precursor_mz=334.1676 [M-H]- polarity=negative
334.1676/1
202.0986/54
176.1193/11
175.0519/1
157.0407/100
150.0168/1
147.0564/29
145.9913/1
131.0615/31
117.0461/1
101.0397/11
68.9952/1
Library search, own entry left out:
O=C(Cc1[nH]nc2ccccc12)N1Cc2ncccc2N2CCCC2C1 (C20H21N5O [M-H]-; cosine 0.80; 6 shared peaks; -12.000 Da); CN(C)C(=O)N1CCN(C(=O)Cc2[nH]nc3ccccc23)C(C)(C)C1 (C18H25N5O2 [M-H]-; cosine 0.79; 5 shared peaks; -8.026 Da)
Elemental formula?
C19H21N5O
Enter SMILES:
O=C(Cc1[nH]nc2ccccc12)Nc1cc(C2CC3CCC2C3)[nH]n1
Instrument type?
Orbitrap ID-X
CE:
NCE 45
